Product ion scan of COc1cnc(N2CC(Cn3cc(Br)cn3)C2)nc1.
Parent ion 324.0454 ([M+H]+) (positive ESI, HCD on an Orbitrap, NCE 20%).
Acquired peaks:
peaks:
- {mz: 138.0657, intensity: 9}
- {mz: 178.0972, intensity: 16}
- {mz: 198.9864, intensity: 3}
- {mz: 324.0454, intensity: 100}
